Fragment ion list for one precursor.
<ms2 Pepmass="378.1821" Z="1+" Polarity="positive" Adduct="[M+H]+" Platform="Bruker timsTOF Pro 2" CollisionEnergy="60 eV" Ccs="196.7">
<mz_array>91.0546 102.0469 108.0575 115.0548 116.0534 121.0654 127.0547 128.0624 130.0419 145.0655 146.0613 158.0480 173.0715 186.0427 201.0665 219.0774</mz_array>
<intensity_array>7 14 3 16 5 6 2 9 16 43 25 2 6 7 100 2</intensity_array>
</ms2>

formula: C22H23N3O3
smiles: COc1cccc(-c2cc(C(=O)NCC3CCOC3c3ccccc3)[nH]n2)c1
